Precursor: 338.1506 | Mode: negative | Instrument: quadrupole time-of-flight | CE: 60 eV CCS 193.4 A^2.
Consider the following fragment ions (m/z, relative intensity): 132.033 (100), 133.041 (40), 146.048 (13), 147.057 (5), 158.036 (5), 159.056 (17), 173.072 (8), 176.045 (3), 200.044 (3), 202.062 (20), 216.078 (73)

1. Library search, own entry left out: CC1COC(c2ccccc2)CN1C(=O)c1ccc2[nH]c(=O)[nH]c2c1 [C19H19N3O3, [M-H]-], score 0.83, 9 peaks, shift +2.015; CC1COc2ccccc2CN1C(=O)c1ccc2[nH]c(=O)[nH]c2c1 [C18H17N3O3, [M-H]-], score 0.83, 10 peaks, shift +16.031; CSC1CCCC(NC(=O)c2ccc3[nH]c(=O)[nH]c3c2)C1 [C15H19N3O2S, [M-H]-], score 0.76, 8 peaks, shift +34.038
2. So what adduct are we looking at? [M-H]-
3. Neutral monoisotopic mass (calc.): 339.1583
4. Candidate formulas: C19H21N3O3 (-1.2 ppm), C12H21N9OS (-3.2 ppm), C13H26ClN3O5 (+5.2 ppm); 46 CHNOPSFCl formulas within 10 ppm
5. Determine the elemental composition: C19H21N3O3
6. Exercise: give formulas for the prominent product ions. 216.078 C11H10N3O2-; 133.041 C7H5N2O-; 132.033 C7H4N2O-
7. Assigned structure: COc1ccc(CCC(C)NC(=O)c2ccc3[nH]c(=O)[nH]c3c2)cc1
